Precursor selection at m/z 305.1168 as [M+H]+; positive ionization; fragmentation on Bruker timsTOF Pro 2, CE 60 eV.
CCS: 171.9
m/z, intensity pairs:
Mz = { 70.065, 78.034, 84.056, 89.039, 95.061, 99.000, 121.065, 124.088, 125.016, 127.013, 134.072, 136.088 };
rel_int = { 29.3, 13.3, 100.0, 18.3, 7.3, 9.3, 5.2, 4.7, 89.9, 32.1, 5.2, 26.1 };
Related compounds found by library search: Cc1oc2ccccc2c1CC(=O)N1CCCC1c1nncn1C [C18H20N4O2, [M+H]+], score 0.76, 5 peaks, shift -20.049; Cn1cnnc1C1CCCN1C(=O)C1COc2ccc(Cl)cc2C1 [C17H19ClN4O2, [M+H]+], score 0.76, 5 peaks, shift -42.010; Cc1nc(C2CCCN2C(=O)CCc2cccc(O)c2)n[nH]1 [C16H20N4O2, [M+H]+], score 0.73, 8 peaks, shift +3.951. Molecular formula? C15H17ClN4O. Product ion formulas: 136.088 C7H10N3+; 125.016 C7H6Cl+; 121.065 C8H9O+; 95.061 C5H7N2+; 89.039 C7H5+; 84.056 C3H6N3+; 78.034 C5H4N+; 70.065 C4H8N+. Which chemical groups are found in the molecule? amide, benzene ring, pyrrolidine, aryl chloride. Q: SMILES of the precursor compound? Cc1nc(C2CCCN2C(=O)Cc2ccc(Cl)cc2)n[nH]1.
